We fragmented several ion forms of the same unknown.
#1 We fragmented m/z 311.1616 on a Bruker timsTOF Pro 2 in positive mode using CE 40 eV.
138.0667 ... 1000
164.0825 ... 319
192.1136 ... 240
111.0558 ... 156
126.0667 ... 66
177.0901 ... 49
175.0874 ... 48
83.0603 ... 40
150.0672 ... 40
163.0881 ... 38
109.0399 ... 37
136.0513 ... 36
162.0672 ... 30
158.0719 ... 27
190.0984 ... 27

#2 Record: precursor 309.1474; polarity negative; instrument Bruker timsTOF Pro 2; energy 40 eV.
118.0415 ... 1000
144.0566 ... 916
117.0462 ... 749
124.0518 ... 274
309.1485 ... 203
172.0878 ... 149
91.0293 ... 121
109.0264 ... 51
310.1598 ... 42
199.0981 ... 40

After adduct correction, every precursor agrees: 310.1543 from 311.1616 as [M+H]+, 310.1547 from 309.1474 as [M-H]-.
What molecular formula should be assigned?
C16H18N6O
Assign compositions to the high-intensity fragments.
from the [M-H]- precursor, 172.0878 C10H10N3-; 144.0566 C8H6N3-; 124.0518 C5H6N3O-; 118.0415 C6H4N3-; 117.0462 C7H5N2-
Resolved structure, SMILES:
Cn1ccnc(N2CCC(Nc3ccc(C#N)cn3)CC2)c1=O
What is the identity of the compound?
6-{[1-(4-methyl-3-oxo-3,4-dihydropyrazin-2-yl)piperidin-4-yl]amino}pyridine-3-carbonitrile
